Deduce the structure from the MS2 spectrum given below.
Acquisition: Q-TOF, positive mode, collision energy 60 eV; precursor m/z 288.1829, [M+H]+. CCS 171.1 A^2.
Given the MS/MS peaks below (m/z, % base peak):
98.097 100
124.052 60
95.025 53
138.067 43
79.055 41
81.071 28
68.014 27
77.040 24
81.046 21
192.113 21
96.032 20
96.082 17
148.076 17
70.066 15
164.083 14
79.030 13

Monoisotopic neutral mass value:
287.1746
Calculated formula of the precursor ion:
C15H22N5O+
Major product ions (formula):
124.052 C5H6N3O+, 98.097 C6H12N+, 95.025 C4H3N2O+
Peak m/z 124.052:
C5H6N3O+
What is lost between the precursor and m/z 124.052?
C10H16N2
Elemental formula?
C15H21N5O
IHD?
8
Functional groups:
piperidine, pyrazole, pyrimidine
Give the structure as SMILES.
CCOc1cc(N2CCC(Cn3cccn3)CC2)ncn1
